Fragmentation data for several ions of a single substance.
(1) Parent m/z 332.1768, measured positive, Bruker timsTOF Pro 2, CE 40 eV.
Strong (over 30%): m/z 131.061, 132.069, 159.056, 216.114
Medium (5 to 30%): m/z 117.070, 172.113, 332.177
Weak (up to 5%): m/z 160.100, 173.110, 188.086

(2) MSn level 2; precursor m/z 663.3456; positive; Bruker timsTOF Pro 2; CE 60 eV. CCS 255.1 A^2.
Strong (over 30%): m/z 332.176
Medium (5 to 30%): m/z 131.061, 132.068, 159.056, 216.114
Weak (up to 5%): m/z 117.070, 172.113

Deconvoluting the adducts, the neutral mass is 331.1695 from 332.1768 as [M+H]+, 331.1692 from 663.3456 as [2M+H]+.
1. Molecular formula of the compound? C21H21N3O
2. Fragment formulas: from the [M+H]+ precursor, 216.114 C12H14N3O+; 159.056 C9H7N2O+; 132.069 C8H8N2+; 131.061 C8H7N2+; 117.070 C9H9+
3. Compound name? N-cyclopropyl-N-(2,3-dihydro-1H-inden-1-yl)-2-{1H-pyrrolo[2,3-b]pyridin-3-yl}acetamide
4. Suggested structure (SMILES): C1(N(C(=O)Cc2c[nH]c3ncccc23)C2CCc3ccccc32)CC1
